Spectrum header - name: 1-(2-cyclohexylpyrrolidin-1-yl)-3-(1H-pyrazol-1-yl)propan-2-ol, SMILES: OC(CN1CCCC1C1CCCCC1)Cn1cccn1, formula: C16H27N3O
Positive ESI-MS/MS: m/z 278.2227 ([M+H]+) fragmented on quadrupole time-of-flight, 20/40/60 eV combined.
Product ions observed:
| m/z | rel. int. | ion |
|---|---|---|
| 69.045 | 72 | C3H5N2+ |
| 81.045 | 105 | C4H5N2+ |
| 107.061 | 53 | C6H7N2+ |
| 125.071 | 999 | C6H9N2O+ |
| 210.186 | 49 | C13H24NO+ |
| 278.223 | 955 | C16H28N3O+ |
Ion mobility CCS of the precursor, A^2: 164.1
